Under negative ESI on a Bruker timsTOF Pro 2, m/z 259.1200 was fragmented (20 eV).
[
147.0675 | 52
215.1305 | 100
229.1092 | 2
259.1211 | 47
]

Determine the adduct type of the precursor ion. [M-H]-. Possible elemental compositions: C13H16N4O2 (-0.2 ppm), C13H24OS2 (+1.6 ppm), C10H17FN4O3 (-4.6 ppm), C11H21N2O3P (-6.5 ppm); 12 CHNOPSFCl formulas within 10 ppm. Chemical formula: C13H16N4O2. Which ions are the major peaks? 215.1305 C12H15N4-; 147.0675 C7H7N4-. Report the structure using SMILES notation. Cc1cc2c(N3CCC(C)(C(=O)O)C3)nccn2n1.
